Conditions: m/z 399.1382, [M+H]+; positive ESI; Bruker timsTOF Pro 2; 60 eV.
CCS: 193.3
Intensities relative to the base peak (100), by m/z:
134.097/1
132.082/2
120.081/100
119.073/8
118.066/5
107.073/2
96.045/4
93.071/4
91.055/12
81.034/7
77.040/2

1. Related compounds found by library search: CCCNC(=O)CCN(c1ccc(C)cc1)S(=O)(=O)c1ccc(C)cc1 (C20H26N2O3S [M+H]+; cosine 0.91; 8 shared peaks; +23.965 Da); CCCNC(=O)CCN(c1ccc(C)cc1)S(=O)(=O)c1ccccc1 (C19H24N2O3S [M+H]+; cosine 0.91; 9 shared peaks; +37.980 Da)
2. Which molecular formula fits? C21H22N2O4S
3. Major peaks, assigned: 120.081 C8H10N+, 119.073 C8H9N+, 91.055 C7H7+
4. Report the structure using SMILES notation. Cc1ccc(N(CCC(=O)NCc2ccco2)S(=O)(=O)c2ccccc2)cc1
5. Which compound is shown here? N-[(furan-2-yl)methyl]-3-[N-(4-methylphenyl)benzenesulfonamido]propanamide
